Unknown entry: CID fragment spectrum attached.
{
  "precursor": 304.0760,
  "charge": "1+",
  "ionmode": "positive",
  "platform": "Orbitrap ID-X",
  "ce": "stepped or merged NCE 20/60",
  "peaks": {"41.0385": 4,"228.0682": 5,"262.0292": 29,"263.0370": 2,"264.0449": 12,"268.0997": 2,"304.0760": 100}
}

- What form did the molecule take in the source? [M+H]+
- Proposed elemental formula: C14H11ClFN5
- Translate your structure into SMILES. Fc1ccc(Nc2ncnc3c2ncn3C2CC2)cc1Cl
- What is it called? N-(3-chloro-4-fluorophenyl)-9-cyclopropyl-9H-purin-6-amine
